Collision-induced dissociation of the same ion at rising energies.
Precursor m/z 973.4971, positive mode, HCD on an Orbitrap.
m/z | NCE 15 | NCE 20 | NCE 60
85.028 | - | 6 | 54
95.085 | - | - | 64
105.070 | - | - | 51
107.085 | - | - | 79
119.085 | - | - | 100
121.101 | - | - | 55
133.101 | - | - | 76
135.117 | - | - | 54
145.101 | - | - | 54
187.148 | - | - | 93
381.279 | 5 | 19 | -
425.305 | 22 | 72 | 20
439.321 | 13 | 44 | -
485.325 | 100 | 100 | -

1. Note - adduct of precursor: [M+H]+
2. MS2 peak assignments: 485.325 C30H45O5+; 439.321 C29H43O3+; 85.028 C4H5O2+
3. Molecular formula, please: C48H76O20
4. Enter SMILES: C1(O)C(O)C(COC2OC(CO)C(OC3OC(C)C(O)C(O)C3O)C(O)C2O)OC(OC(=O)C23CCC(C(=C)C)C2C2CC(O)C4C5(C)C(CC(=O)O)OC(C)(C)C5CCC4(C)C2(C)CC3)C1O
5. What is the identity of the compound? Isochiisanoside
6. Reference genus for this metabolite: Eleutherococcus
